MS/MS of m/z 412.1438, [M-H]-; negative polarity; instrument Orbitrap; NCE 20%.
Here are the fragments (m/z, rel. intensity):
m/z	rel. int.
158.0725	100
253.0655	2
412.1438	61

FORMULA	C20H23N5O3S
GROUPS	amide; sulfonamide; benzene ring; pyridine; pyrazole
SMILES	S(=O)(=O)(c1ccc(C(=O)NCCn2nc(-c3cccnc3)cc2C)cc1)N(C)C
